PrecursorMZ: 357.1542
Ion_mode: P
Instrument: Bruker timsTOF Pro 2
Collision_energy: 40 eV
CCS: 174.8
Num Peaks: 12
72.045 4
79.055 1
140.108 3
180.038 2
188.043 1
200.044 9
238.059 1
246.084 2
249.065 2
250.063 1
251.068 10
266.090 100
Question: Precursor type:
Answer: [M+H]+
Question: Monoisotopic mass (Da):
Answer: 356.1460
Question: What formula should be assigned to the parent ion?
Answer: C16H20F3N4O2+
Question: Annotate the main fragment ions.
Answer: 266.090 C13H11F3N3+; 200.044 C8H5F3N3+; 72.045 C3H6NO+
Question: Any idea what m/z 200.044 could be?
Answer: C8H5F3N3+
Question: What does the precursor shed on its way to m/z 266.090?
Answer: C3H9NO2
Question: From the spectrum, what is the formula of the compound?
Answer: C16H19F3N4O2
Question: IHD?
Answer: 8
Question: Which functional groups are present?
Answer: amide, alcohol, aniline nitrogen, nitrile, pyridine, piperidine, trifluoromethyl
Question: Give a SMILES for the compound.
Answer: C1CN(c2nc(C(F)(F)F)ccc2C#N)CC(O)(CC(=O)N(C)C)C1
